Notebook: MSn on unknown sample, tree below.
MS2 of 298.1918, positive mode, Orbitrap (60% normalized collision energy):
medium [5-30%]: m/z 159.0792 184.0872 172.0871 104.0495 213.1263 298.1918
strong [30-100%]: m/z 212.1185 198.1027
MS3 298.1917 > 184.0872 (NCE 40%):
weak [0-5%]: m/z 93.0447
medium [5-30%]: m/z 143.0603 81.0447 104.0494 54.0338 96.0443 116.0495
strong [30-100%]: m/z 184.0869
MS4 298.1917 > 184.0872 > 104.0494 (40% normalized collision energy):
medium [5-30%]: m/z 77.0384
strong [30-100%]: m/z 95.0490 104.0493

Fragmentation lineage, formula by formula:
C18H24N3O+ -(C7H14O)-> C11H10N3+
What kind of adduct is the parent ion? [M+H]+. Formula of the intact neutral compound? C18H23N3O. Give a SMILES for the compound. C1COCCC1C1CCCCn2c(-c3ccccc3)nnc21.
